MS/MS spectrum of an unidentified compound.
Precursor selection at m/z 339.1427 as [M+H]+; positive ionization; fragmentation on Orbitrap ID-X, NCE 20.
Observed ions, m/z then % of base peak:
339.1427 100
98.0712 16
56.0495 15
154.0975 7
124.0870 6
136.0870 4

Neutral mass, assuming [M+H]+: 339.1427 - 1.0073 = 338.1354 Da.
formula_candidates=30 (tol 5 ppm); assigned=C16H17F3N4O; error=-0.1 ppm; rdbe=9
Explained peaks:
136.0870 C7H10N3+, loss of C9H8F3NO
124.0870 C6H10N3+, loss of C10H8F3NO
98.0712 C4H8N3+, loss of C12H10F3NO
56.0495 C3H6N+, loss of C13H12F3N3O
Substructure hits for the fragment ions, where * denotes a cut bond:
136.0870 *CC(C*)n1nc(C)nc1C
98.0712 *n1nc(C)nc1C
56.0495 *C1CN(*)C1
Identified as Cc1nc(C)n(C2CN(C(=O)Cc3ccccc3C(F)(F)F)C2)n1 (molecular formula C16H17F3N4O).
